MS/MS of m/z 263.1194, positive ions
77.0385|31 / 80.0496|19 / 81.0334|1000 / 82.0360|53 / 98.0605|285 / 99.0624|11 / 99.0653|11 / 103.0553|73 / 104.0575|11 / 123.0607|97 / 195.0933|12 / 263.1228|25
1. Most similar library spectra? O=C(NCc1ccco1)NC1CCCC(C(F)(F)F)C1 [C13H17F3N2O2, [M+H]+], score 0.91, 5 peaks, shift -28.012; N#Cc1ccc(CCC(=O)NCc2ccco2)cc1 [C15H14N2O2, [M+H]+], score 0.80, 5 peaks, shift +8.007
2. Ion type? [M+H]+
3. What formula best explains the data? C14H15FN2O2
4. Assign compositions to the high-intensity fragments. 123.0607 C8H8F+; 98.0605 C5H8NO+; 81.0334 C5H5O+; 77.0385 C6H5+
5. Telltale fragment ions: 77.0385 = phenyl
6. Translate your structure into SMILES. c1(CCNC(=O)NCc2ccco2)ccccc1F
7. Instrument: Bruker timsTOF Pro 2
8. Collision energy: 20/40/60 eV combined
9. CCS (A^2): 153.7
